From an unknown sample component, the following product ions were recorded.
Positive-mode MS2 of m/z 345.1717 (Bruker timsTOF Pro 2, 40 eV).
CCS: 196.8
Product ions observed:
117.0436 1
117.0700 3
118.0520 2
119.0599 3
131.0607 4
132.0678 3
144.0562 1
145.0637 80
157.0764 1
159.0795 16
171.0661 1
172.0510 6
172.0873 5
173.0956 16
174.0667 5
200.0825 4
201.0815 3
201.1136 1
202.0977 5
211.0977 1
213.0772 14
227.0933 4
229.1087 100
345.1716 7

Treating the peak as [M+H]+ leaves a neutral of 345.1717 - 1.0073 = 344.1644 Da.
Even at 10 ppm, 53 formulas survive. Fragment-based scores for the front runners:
C13H22ClFN8 +1.2 ppm, 95%
C18H21FN4O2 -1.3 ppm, 97%
C21H20N4O +2.1 ppm, 97%
C11H18F2N10O +3.2 ppm, 95%
Tied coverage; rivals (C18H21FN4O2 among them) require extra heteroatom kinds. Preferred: C21H20N4O, +2.1 ppm, RDBE 14.
Subformula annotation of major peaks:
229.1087 C12H13N4O+, loss of C9H8
227.0933 C12H11N4O+, loss of C9H10
213.0772 C11H9N4O+, loss of C10H12
174.0667 C9H8N3O+, loss of C12H13N
172.0510 C9H6N3O+, loss of C12H15N
145.0637 C10H9O+, loss of C11H12N4
Cleaved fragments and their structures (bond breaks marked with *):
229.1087 *N(C(=O)c1ccc(-n2cncn2)cc1)C1CC1
227.0933 *N(C(=O)c1ccc(-n2cncn2)cc1)C1CC1
174.0667 *C(=O)c1ccc(-n2cncn2)cc1
172.0510 *C(=O)c1ccc(-n2cncn2)cc1
Pretty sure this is O=C(c1ccc(-n2cncn2)cc1)N(C1CC1)C1CCc2ccccc21 - formula checks out as C21H20N4O.
